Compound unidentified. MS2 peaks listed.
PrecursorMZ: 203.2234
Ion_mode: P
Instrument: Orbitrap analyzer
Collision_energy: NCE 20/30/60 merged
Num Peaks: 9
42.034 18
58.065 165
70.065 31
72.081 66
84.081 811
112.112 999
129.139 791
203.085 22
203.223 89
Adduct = [M+H]+
Formula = C10H26N4
Class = Amines
Smiles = N(CCCN)CCCCNCCCN
Name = spermine
